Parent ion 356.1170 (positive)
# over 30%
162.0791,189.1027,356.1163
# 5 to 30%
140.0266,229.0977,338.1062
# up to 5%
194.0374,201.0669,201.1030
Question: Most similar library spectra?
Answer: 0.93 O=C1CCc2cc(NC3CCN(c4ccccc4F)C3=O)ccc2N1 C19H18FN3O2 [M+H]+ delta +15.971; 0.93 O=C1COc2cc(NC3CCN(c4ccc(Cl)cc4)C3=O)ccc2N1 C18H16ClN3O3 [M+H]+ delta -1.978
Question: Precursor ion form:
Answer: [M+H]+
Question: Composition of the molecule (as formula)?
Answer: C19H18ClN3O2
Question: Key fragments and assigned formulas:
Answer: 229.0977 C13H13N2O2+, 189.1027 C11H13N2O+, 140.0266 C7H7ClN+
Question: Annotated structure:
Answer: O=C1CCc2cc(NC3CCN(c4cccc(Cl)c4)C3=O)ccc2N1
Question: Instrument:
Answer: Bruker timsTOF Pro 2
Question: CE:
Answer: 20 eV
Question: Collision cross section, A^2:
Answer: 194.3
